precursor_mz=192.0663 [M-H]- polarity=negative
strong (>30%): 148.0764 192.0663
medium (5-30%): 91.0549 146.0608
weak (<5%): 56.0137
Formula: C10H11NO3
Precursor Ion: C10H10NO3-
Fragments: 148.0764 C9H10NO-, 146.0608 C9H8NO-, 91.0549 C7H7-
Neutral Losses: CO2 (carbon dioxide) to 148.0764; CH2O2 (formic acid (or H2O + CO)) to 146.0608
Smiles: Cc1cccc(C(=O)NCC(=O)O)c1
Name: 3-Methylhippuric acid
Instrument: Orbitrap ID-X
Collision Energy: 20% (normalized)
